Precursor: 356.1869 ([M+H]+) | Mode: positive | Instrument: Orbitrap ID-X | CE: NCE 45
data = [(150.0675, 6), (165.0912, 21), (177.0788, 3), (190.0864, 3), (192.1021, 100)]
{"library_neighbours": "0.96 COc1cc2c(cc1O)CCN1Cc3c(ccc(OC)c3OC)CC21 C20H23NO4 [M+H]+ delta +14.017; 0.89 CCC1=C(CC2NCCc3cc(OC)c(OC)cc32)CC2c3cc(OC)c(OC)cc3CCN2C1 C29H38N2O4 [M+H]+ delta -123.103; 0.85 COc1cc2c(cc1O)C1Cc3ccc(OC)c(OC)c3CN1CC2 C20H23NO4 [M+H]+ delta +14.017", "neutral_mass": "355.1784", "formula": "C21H25NO4", "precursor_ion": "C21H26NO4+", "rdbe": "10", "class": "Protoberberine alkaloids and derivatives", "name": "Rotundine", "smiles": "COc1cc2c(cc1OC)C1Cc3ccc(OC)c(OC)c3CN1CC2", "main_family": "Papaveraceae"}
